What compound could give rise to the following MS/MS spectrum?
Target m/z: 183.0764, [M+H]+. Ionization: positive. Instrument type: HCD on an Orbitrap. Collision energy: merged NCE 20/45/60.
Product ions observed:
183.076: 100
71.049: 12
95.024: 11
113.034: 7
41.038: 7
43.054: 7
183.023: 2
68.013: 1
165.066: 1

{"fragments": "113.034 C4H5N2O2+, 95.024 C4H3N2O+, 71.049 C4H7O+", "neutral_losses": "C4H8O2 (C4H8O2) to 95.024", "formula": "C8H10N2O3", "rdbe": "5", "smiles": "O=C(O)c1cn(C2CCOC2)cn1"}
